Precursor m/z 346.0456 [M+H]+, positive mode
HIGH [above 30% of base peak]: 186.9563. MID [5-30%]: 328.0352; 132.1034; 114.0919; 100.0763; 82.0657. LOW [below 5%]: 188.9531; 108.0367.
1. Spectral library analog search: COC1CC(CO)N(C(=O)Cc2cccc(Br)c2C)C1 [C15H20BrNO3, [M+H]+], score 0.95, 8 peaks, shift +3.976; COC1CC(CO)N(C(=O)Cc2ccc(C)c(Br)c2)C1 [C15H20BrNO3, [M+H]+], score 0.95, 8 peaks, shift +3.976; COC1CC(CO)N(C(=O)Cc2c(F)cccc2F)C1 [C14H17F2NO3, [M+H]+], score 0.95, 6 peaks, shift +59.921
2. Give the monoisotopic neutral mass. 345.0376
3. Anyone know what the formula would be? C14H17BrFNO3
4. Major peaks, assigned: 186.9563 C7H5BrF+, 132.1034 C6H14NO2+, 114.0919 C6H12NO+, 100.0763 C5H10NO+, 82.0657 C5H8N+
5. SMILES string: COC1CC(CO)N(C(=O)Cc2cc(F)ccc2Br)C1
6. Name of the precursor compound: 2-(2-bromo-5-fluorophenyl)-1-[(2S,4S)-2-(hydroxymethyl)-4-methoxypyrrolidin-1-yl]ethan-1-one
7. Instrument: Bruker timsTOF Pro 2
8. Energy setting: 40 eV
9. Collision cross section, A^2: 164.6
